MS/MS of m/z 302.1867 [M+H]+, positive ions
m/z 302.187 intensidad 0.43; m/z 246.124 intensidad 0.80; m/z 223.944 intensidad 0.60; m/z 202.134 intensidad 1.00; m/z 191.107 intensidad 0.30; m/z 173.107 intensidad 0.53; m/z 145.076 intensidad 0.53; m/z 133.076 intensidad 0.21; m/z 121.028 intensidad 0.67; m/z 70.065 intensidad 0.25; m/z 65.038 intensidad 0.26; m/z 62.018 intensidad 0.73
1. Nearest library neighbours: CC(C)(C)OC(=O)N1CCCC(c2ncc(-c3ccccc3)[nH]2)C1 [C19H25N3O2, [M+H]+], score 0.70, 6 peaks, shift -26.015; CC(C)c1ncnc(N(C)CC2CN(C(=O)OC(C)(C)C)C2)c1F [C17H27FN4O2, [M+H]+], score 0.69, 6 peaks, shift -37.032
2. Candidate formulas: C17H23N3O2 (+1.3 ppm), C14H27ClF3N (+3.4 ppm), C16H28ClNO2 (-4.8 ppm); 10 CHNOPSFCl formulas within 5 ppm
3. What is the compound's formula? C17H23N3O2
4. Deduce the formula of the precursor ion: C17H24N3O2+
5. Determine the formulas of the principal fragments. 246.124 C13H16N3O2+; 202.134 C12H16N3+; 173.107 C11H13N2+; 145.076 C9H9N2+; 65.038 C5H5+
6. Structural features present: carbamate, benzene ring, piperidine, imidazole
7. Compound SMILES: CC(C)(C)OC(=O)N1CCCC(c2nc3ccccc3[nH]2)C1
8. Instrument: Orbitrap ID-X, MSn scans merged into one pseudo-MS2
9. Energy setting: merged NCE 15/20/30/40/60
